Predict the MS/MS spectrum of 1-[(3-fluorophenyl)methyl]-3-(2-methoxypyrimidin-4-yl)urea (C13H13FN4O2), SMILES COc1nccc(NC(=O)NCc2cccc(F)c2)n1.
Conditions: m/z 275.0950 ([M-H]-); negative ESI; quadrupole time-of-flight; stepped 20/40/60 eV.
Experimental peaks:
+++ (> 30 %): 124.0514 | ++ (5–30 %): 109.0274 | + (≤ 5 %): 65.0136
